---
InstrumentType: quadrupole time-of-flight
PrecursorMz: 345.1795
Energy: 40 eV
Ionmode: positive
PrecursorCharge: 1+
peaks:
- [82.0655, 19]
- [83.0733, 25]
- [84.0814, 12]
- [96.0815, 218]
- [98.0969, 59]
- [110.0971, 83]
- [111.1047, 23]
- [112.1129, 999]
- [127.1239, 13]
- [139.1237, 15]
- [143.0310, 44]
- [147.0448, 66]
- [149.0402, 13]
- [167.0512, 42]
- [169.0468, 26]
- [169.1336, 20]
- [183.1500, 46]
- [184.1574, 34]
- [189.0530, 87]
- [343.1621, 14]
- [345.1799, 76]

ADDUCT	[M+H]+
FORMULA	C17H23F3N2O2
SMILES	CC(Oc1ccccc1C(F)(F)F)C(=O)NCC1CCN(C)CC1
NAME	N-[(1-methylpiperidin-4-yl)methyl]-2-[2-(trifluoromethyl)phenoxy]propanamide
